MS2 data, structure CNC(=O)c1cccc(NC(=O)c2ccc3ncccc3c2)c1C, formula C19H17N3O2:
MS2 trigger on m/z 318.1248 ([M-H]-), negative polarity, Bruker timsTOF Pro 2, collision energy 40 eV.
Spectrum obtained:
below 5% at m/z 161.0705 [C9H9N2O-]	318.1225 [C19H16N3O2-].
above 30% of base peak at m/z 128.0507 [C9H6N-]	132.0461 [C8H6NO-]	171.0560 [C10H7N2O-]	189.0670 [C10H9N2O2-]	243.0931 [C17H11N2-]	300.1154 [C19H14N3O-].
Collision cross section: 183.0
